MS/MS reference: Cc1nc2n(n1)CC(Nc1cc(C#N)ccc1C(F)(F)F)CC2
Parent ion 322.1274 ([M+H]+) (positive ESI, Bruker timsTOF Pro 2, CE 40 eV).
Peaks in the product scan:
110.0720:25(C5H8N3+)  134.0722:17(C7H8N3+)  136.0878:46(C7H10N3+)  199.0674:20(C12H8FN2+)  205.0583:100(C11H7F2N2+)  221.0832:11(C13H9N4+)  225.0640:19(C11H8F3N2+)  262.1097:40(C15H12N5+)
282.1164:14(C15H13FN5+)  302.1224:43(C15H14F2N5+)  322.1289:11(C15H15F3N5+)
